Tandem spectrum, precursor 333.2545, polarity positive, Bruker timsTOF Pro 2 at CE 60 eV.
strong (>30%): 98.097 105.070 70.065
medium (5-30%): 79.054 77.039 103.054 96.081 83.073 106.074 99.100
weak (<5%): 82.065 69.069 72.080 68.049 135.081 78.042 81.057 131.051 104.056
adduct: [M+H]+
neutral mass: 332.2464
formula: C20H32N2O2
rdbe: 6
groups: amide; methoxy; tertiary amine; benzene ring; piperidine
smiles: COCc1cccc(CC(=O)N(CC(C)C)C2CCN(C)CC2)c1
